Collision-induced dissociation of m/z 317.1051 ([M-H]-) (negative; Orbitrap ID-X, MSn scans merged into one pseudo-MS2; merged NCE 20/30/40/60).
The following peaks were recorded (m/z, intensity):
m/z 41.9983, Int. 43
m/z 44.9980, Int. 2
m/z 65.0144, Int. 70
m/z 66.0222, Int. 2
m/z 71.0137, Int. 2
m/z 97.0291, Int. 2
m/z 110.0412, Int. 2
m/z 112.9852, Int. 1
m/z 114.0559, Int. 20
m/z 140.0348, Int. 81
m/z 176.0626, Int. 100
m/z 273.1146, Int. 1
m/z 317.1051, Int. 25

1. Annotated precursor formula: C15H14FN4O3-
2. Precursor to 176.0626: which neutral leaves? C6H7NO3
3. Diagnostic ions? 41.9983 = cyanate
4. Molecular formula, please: C15H15FN4O3
5. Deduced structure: O=C(Nc1ccnn1-c1ccc(F)cc1)NC1CC(C(=O)O)C1
